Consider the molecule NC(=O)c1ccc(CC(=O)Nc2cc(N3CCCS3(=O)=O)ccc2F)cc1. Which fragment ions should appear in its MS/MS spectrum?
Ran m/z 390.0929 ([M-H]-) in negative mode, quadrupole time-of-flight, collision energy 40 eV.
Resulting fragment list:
strong (>30%): 134.061
medium (5-30%): 91.056 116.051 278.094
weak (<5%): 160.040 304.109
